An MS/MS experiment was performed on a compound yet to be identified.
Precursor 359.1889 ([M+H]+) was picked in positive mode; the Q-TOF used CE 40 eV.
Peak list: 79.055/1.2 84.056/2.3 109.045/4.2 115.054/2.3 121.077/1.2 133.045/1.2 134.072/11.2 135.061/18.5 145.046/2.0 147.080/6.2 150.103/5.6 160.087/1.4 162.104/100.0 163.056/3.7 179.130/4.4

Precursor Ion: C19H24FN4O2+
Fragments: 150.103 C8H12N3+, 147.080 C10H11O+, 135.061 C9H8F+
Formula: C19H23FN4O2
Smiles: Cc1nnc(C2CC(O)C(CNC(=O)CC=Cc3ccc(F)cc3)C2)[nH]1
